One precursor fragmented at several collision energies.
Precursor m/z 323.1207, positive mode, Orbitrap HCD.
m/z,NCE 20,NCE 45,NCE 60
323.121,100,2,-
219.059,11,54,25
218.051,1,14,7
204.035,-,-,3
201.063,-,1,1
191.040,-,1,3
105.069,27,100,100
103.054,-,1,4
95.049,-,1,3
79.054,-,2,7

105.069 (C8H9+) becomes the base peak at high energy, while 323.121 (C19H19N2OS+) holds that role at low energy.
adduct	[M+H]+
fragments	219.059 C11H11N2OS+; 218.051 C11H10N2OS+; 105.069 C8H9+
formula	C19H18N2OS
smiles	COc1ccc(-c2ccc(SCc3ccccc3C)nn2)cc1
